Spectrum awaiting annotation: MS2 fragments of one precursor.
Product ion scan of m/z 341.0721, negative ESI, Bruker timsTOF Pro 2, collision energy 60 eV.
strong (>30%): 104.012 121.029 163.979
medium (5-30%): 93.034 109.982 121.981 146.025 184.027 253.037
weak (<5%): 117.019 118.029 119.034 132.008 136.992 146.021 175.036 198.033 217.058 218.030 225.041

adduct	[M-H]-
formula	C16H14N4O3S
smiles	N#Cc1c(NC(=O)Cc2ccc3c(c2)OCCO3)nc2n1CCS2
